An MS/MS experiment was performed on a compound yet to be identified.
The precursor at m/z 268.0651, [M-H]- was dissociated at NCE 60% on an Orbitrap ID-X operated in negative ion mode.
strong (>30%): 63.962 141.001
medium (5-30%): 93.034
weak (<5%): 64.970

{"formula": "C12H15NO4S", "smiles": "O=C(O)C1CCCCN1S(=O)(=O)c1ccccc1"}
